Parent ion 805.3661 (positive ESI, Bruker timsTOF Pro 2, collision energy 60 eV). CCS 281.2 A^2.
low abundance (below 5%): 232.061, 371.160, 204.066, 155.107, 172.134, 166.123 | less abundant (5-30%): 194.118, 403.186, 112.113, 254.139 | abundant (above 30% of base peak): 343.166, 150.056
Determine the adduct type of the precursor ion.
[2M+H]+
Give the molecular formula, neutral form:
C21H26N2O6
Double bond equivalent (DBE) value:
10
Structure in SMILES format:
COC(=O)C1(NC(=O)C2CC(=O)N(c3ccc4c(c3)OCO4)C2)CCC(C)CC1
Name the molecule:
methyl 1-[1-(1,3-dioxaindan-5-yl)-5-oxopyrrolidine-3-amido]-4-methylcyclohexane-1-carboxylate
